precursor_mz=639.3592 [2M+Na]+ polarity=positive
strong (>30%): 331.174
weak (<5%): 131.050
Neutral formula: C15H24N4O3
Annotation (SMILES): C1(c2nc(C(C)(C)C)n[nH]2)CN(C(=O)C2CCCO2)CCO1
Instrument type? Bruker timsTOF Pro 2
CE: 60 eV
Collision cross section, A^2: 245.0
